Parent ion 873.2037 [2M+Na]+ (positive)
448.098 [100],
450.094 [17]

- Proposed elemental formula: C18H23N3O5S2
- Instrument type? Bruker timsTOF Pro 2
- Which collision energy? 20/40/60 eV combined
- Collision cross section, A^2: 278.8
